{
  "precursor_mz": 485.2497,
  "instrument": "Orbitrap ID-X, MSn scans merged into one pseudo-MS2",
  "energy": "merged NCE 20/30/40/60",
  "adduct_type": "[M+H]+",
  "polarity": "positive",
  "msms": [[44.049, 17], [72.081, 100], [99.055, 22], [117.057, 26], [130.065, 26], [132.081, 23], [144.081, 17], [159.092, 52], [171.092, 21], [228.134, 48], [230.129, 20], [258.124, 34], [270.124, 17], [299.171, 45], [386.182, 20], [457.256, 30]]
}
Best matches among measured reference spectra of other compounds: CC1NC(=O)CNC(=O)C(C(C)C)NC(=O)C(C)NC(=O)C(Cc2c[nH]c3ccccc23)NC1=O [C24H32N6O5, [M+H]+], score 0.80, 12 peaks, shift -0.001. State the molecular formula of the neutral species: C24H32N6O5. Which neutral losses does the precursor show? CO (carbon monoxide) to 457.256. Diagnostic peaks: 159.092 = tryptophan immonium, 130.065 = indolylmethyl (quinolinium), 72.081 = valine immonium. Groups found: lactam, benzene ring, indole. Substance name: Segetalin b. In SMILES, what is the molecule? CC1NC(=O)C(Cc2c[nH]c3ccccc23)NC(=O)C(C)NC(=O)C(C(C)C)NC(=O)CNC1=O.
